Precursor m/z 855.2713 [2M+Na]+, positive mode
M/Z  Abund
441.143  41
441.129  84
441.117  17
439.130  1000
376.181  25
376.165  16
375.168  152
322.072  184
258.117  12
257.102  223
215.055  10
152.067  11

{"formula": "C21H24N2O5S", "fragments": "322.072 C13H17NNaO5S+", "rdbe": "11", "groups": "ester, amide, aniline nitrogen, sulfonamide, benzene ring", "smiles": "CC(C)CNC(=O)COC(=O)c1cccc(S(=O)(=O)N2CCc3ccccc32)c1", "instrument": "Bruker timsTOF Pro 2", "collision_energy": "60 eV", "ccs": "283.8"}
